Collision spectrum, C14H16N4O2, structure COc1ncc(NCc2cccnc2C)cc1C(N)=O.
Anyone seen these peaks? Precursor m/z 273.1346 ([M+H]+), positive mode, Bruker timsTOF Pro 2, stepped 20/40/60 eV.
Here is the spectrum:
[77.0389, 7] <C6H5+>; [78.0352, 5] <C5H4N+>; [79.0543, 5]; [106.0657, 100] <C7H8N+>; [168.0772, 2] <C7H10N3O2+>; [198.1033, 3] <C12H12N3+>; [213.0903, 4]; [256.1093, 83] <C14H14N3O2+>; [273.1353, 18] <C14H17N4O2+>
